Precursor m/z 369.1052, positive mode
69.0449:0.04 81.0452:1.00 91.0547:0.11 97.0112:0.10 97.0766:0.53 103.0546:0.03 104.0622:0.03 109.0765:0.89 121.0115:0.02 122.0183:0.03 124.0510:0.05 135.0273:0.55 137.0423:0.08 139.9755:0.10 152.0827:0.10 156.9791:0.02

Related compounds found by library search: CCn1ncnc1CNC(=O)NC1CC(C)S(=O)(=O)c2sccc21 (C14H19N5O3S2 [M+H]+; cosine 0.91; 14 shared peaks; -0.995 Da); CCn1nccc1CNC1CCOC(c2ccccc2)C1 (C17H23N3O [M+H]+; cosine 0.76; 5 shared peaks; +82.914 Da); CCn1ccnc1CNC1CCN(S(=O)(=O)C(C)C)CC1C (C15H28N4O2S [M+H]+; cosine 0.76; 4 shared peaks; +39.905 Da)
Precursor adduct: [M+H]+
Neutral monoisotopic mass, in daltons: 368.0977
Formulas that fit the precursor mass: C15H20N4O3S2 (+0.7 ppm), C14H24O7S2 (+4.3 ppm), C17H21ClN2O3S (+4.8 ppm), C12H22Cl2N6OS (+7.2 ppm); 142 CHNOPSFCl formulas within 10 ppm
Formula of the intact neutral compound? C15H20N4O3S2
Structural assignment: CCn1cc(CNC(=O)NC2CC(C)S(=O)(=O)c3sccc32)cn1
Instrument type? Bruker timsTOF Pro 2
Which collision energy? 60 eV
Collision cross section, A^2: 180.6
